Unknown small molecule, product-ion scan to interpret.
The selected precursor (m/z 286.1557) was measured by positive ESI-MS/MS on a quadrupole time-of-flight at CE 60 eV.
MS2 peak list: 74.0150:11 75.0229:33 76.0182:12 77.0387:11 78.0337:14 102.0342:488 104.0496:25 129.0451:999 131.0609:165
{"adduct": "[M+H]+", "formula": "C16H19N3O2", "smiles": "CC(C)OC1CCN(C(=O)c2nccc3cccnc23)C1", "name": "8-[(3R)-3-(propan-2-yloxy)pyrrolidine-1-carbonyl]-1,7-naphthyridine"}
